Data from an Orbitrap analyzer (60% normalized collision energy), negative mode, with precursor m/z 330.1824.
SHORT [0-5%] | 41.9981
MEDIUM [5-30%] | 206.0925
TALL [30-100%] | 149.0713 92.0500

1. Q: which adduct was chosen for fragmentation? [M-H]-
2. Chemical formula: C18H25N3O3
3. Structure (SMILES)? CNC(=O)c1ccc(NC(=O)CNC(=O)CCC2CCCC2)cc1
